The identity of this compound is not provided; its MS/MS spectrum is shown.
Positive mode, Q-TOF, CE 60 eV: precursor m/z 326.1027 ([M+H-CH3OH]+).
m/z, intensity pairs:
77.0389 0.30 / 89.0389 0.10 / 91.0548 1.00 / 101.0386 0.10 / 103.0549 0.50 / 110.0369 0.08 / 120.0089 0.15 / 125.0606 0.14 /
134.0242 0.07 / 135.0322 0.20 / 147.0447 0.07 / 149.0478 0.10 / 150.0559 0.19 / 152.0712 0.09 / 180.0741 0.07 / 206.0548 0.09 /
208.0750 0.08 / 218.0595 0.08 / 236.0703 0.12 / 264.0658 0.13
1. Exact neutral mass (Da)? 357.1212
2. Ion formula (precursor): C18H16NO5+
3. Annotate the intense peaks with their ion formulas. 264.0658 C16H10NO3+, 236.0703 C15H10NO2+, 150.0559 C8H8NO2+, 103.0549 C8H7+, 101.0386 C8H5+, 91.0548 C7H7+, 89.0389 C7H5+, 77.0389 C6H5+
4. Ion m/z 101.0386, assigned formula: C8H5+
5. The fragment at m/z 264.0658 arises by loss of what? C2H6O2
6. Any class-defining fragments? 91.0548 = benzyl/tropylium; 77.0389 = phenyl
7. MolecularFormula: C19H19NO6
8. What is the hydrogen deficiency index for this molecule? 11
9. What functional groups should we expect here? ester, amide, methoxy, benzene ring
10. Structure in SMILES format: O(C)c1cc(NC(=O)C2Cc3ccccc3O2)c(C(=O)OC)cc1OC
11. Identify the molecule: methyl 2-(2,3-dihydro-1-benzofuran-2-amido)-4,5-dimethoxybenzoate
